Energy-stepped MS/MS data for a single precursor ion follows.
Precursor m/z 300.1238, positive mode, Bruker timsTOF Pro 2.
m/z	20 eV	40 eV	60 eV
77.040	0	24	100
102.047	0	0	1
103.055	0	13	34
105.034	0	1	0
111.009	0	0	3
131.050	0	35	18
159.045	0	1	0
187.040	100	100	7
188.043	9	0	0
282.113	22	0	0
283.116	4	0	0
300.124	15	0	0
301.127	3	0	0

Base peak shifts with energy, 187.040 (C11H7O3+) first, then 77.040 (C6H5+) at the top of the ramp.
Precursor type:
[M+H]+
Fragment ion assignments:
282.113 C17H16NO3+; 187.040 C11H7O3+; 131.050 C9H7O+; 77.040 C6H5+
MolecularFormula:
C17H17NO4
Best-matching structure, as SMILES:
O=C(c1ccc(Oc2ccccc2)o1)N1CC(O)C2(CC2)C1
